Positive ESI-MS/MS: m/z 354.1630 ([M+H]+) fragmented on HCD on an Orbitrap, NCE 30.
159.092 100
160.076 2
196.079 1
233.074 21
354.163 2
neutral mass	353.1562
formula	C20H23N3OS
precursor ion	C20H24N3OS+
fragments	233.074 C12H13N2OS+; 159.092 C10H11N2+
rdbe	11
groups	amide; aniline nitrogen; thioether; benzene ring
smiles	CCc1ccccc1NC(=O)CSC1=NC(C)(C)Nc2ccccc21
